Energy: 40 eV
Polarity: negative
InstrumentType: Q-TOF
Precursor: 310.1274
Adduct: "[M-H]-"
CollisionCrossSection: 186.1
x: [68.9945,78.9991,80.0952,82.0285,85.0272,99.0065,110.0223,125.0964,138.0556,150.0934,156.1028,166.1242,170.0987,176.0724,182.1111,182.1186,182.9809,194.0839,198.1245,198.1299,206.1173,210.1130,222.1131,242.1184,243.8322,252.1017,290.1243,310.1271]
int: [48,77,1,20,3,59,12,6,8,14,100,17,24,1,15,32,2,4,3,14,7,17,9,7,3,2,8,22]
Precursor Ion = C13H19F3NO4-
Neutral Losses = FH (hydrogen fluoride) to 290.1243
Formula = C13H20F3NO4
Rdbe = 3
Groups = carboxylic acid, amide, piperidine, trifluoromethyl
Smiles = C(C)(OCC(F)(F)F)C(=O)N1CCCC(CCC(=O)O)C1
